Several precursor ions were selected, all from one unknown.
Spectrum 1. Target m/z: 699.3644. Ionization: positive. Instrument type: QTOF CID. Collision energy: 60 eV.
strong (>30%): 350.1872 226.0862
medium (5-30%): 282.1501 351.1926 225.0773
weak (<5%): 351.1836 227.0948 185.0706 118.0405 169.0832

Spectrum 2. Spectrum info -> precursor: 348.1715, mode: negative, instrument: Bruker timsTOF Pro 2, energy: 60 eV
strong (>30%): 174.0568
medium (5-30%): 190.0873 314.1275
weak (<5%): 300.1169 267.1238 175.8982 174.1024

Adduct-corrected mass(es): 349.1786 from 699.3644 as [2M+H]+; 349.1788 from 348.1715 as [M-H]-.
Question: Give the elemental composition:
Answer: C21H23N3O2
Question: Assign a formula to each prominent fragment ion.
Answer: from the [M-H]- precursor, 314.1275 C20H16N3O-; 300.1169 C19H14N3O-; 190.0873 C11H12NO2-; 174.0568 C10H8NO2-
Question: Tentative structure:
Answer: CC(C)(C)c1ccc(O)c(NC(=O)c2cccc(Cn3ccnc3)c2)c1
